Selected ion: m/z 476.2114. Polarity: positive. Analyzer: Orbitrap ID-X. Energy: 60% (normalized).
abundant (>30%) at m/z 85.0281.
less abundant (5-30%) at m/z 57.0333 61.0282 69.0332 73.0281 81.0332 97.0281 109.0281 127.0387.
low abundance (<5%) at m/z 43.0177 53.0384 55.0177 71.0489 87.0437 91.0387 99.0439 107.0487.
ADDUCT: [M+NH4]+
NEUTRAL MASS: 458.1788
PRECURSOR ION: C21H34NO11+
FRAGMENTS: 97.0281 C5H5O2+, 85.0281 C4H5O2+, 81.0332 C5H5O+, 69.0332 C4H5O+, 61.0282 C2H5O2+
FORMULA: C21H30O11
RDBE: 7
CLASS: Organic oxygen compounds > Organooxygen compounds > Carbohydrates and carbohydrate conjugates
GROUPS: alcohol; glycoside; benzene ring
NAME: 2-(hydroxymethyl)-6-[[3,4,5-trihydroxy-6-(4-prop-2-enylphenoxy)oxan-2-yl]methoxy]oxane-3,4,5-triol
SMILES: C=CCc1ccc(OC2OC(COC3OC(CO)C(O)C(O)C3O)C(O)C(O)C2O)cc1
